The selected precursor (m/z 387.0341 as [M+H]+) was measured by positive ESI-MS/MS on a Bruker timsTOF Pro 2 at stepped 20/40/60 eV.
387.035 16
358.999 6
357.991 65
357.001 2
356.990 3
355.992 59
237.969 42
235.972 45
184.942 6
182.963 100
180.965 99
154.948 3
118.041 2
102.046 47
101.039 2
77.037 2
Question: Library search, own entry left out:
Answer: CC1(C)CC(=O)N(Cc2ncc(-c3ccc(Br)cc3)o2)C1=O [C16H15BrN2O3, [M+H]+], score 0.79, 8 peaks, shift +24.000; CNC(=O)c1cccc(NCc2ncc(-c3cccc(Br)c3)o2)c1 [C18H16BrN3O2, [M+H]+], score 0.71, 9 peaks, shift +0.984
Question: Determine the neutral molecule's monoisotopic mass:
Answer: 386.0266
Question: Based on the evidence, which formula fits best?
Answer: C18H15BrN2O3
Question: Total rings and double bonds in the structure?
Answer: 12
Question: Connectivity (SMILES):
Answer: CNC(=O)c1cccc(OCc2ncc(-c3ccccc3Br)o2)c1
Question: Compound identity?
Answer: 3-{[5-(2-bromophenyl)-1,3-oxazol-2-yl]methoxy}-N-methylbenzamide
